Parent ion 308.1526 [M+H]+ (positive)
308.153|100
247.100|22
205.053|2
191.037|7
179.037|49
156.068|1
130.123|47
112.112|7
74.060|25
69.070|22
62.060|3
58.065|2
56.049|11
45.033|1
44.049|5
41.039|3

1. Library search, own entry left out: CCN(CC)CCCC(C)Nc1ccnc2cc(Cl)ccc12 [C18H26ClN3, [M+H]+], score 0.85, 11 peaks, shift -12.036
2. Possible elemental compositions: C9H21F4N5S (-0.2 ppm), C16H22ClN3O (+0.6 ppm), C11H19F2N5O3 (-0.9 ppm), C15H22N3O2P (+1.2 ppm), C14H18FN5O2 (+2.8 ppm); 13 CHNOPSFCl formulas within 5 ppm
3. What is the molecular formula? C16H22ClN3O
4. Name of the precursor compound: Cletoquine
5. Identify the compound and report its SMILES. CC(CCCNCCO)Nc1ccnc2cc(Cl)ccc12
6. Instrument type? Orbitrap ID-X
7. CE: merged NCE 20/30/45/60
